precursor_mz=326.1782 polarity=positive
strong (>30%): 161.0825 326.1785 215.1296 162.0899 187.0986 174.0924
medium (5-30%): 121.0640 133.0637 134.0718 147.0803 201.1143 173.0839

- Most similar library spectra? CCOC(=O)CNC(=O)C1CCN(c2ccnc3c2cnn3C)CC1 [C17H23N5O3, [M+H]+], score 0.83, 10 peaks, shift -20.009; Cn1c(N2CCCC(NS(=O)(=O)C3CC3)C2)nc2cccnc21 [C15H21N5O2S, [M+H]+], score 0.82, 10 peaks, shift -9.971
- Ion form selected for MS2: [M+H]+
- Calculate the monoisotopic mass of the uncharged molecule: 325.1703
- Determine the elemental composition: C18H20FN5
- Product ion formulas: 215.1296 C12H15N4+, 201.1143 C11H13N4+, 187.0986 C10H11N4+, 174.0924 C9H10N4+, 162.0899 C8H10N4+, 161.0825 C8H9N4+, 134.0718 C7H8N3+, 133.0637 C7H7N3+
- Please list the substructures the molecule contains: aniline nitrogen, benzene ring, piperidine, pyrimidine, aryl fluoride
- Which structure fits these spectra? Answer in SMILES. Cc1nc(N2CCC(Nc3ccccc3F)CC2)c2cc[nH]c2n1
- Instrument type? Bruker timsTOF Pro 2
- CE: 40 eV
- CCS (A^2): 181.1
